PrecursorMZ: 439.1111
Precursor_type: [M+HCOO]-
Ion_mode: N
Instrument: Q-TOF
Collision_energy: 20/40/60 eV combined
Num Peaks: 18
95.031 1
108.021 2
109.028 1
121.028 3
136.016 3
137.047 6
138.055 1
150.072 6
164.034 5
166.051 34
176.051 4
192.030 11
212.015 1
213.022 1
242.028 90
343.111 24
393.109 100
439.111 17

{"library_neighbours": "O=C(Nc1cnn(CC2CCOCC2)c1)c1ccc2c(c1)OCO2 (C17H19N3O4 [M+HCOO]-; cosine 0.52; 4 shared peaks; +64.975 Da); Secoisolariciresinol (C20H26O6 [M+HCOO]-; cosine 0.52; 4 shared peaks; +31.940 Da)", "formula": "C19H17F3N2O4", "precursor_ion": "C20H18F3N2O6-", "fragments": "393.109 C19H16F3N2O4-, 192.030 C9H6NO4-, 166.051 C8H8NO3-", "smiles": "O=C(NCc1cc2c(cc1OC(F)F)OCO2)NC1CC1c1cccc(F)c1"}
